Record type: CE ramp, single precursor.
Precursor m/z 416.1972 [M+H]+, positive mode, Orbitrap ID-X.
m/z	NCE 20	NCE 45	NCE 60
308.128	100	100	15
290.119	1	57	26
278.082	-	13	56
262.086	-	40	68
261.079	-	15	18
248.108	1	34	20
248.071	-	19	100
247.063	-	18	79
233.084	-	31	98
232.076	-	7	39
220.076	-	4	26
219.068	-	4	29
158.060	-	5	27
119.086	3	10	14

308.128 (C19H18NO3+) is most intense at low collision energy but is overtaken by 248.071 (C16H10NO2+) at high collision energy.
Determine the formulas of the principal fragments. 308.128 C19H18NO3+, 290.119 C19H16NO2+, 278.082 C17H12NO3+, 262.086 C17H12NO2+, 261.079 C17H11NO2+, 248.108 C17H14NO+, 248.071 C16H10NO2+, 233.084 C16H11NO+. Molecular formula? C25H25N3O3. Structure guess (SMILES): c1(C(Nc2cc(C)ccn2)c2ccc(OC)c(OCC)c2)ccc2cccnc2c1O.
